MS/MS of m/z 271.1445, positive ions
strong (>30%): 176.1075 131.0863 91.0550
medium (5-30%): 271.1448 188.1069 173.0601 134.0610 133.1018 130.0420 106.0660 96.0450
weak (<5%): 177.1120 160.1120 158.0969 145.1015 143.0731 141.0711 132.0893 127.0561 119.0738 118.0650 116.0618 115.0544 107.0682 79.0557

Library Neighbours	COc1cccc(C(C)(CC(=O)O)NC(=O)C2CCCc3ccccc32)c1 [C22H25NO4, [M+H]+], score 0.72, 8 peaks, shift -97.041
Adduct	[M+H]+
Neutral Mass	270.1368
Formula	C16H18N2O2
Fragments	176.1075 C11H14NO+, 131.0863 C10H11+, 106.0660 C7H8N+, 96.0450 C5H6NO+, 91.0550 C7H7+
Diagnostic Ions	91.0550 = benzyl/tropylium
Smiles	C=CCC(C(=O)NCc1cnoc1C)c1ccccc1
Instrument	Bruker timsTOF Pro 2
Collision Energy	stepped 20/40/60 eV
Ccs	186.0
